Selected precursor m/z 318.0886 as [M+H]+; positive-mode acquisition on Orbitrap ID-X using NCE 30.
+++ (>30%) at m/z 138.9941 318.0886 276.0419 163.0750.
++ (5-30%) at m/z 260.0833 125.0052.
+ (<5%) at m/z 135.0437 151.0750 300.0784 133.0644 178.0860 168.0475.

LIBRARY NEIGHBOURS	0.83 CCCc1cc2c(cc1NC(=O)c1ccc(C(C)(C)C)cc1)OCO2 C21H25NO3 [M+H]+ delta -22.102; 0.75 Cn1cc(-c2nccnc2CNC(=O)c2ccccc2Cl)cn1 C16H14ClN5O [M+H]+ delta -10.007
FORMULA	C17H16ClNO3
FRAGMENTS	276.0419 C14H11ClNO3+, 260.0833 C15H15ClNO+, 163.0750 C10H11O2+, 138.9941 C7H4ClO+, 135.0437 C8H7O2+
DIAGNOSTIC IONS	135.0437 = methylenedioxybenzyl or methoxybenzoyl
SMILES	CCCc1cc2c(cc1NC(=O)c1ccccc1Cl)OCO2
